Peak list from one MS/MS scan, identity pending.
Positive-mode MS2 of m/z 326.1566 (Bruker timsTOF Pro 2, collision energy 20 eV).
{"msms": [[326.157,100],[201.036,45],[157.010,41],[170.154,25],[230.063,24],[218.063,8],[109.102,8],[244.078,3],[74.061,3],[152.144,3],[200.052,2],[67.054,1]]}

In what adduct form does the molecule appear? [M+H]+
Molecular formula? C17H21F2NO3
What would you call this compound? 4-(2-cyclohexylmorpholine-4-carbonyl)-2,6-difluorophenol
2D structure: O=C(c1cc(F)c(O)c(F)c1)N1CCOC(C2CCCCC2)C1
